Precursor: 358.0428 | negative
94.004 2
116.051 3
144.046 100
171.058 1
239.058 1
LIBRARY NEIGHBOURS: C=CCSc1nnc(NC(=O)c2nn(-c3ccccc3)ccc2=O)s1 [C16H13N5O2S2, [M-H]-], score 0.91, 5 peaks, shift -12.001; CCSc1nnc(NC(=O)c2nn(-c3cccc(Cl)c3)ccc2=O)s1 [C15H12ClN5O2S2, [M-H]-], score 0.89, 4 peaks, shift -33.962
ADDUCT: [M-H]-
NEUTRAL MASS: 359.0511
FORMULA: C15H13N5O2S2
PRECURSOR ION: C15H12N5O2S2-
NAME: N-[5-(ethylsulfanyl)-1,3,4-thiadiazol-2-yl]-4-oxo-1-phenyl-1,4-dihydropyridazine-3-carboxamide
SMILES: c1cccc(-n2ccc(=O)c(C(=O)Nc3nnc(SCC)s3)n2)c1
INSTRUMENT: Bruker timsTOF Pro 2
COLLISION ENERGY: 40 eV
CCS: 193.7
